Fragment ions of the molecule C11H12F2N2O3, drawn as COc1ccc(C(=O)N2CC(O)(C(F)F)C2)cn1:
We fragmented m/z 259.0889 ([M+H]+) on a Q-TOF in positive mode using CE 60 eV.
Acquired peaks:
strong (>30%): 78.0339 [C5H4N+] 108.0445 [C6H6NO+] 109.0522 [C6H7NO+]
medium (5-30%): 94.0287 [C5H4NO+] 94.0521 [C5H6N2+] 95.0369 [C5H5NO+] 105.0452 [C6H5N2+] 122.0243
